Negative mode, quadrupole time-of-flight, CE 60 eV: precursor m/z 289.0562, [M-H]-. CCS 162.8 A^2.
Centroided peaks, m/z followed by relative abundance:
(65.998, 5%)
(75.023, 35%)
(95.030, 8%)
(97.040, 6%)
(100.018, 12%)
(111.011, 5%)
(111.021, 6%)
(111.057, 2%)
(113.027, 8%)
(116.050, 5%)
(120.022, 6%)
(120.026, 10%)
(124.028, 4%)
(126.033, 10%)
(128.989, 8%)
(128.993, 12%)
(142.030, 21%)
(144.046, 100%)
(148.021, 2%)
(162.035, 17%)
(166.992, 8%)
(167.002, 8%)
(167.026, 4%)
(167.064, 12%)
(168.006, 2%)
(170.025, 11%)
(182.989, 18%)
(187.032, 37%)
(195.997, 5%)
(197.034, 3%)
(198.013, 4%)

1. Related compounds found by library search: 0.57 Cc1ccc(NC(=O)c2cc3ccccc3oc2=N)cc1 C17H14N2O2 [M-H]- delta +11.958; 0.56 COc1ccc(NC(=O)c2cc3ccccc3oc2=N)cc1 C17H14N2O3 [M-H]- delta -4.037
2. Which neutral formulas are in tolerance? C12H13ClF2N2O2 (+0.4 ppm), C14H12FN2O2P (+4.9 ppm), C7H16ClFN4O3S (+6.6 ppm), C15H14O4S (+7.6 ppm); 49 CHNOPSFCl formulas within 10 ppm
3. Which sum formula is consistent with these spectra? C12H13ClF2N2O2
4. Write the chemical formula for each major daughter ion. 144.046 C9H6NO-, 142.030 C9H4NO-, 75.023 C6H3-
5. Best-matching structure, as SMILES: Fc1ccc(C(=O)NC(C)C(=O)NCCF)cc1Cl
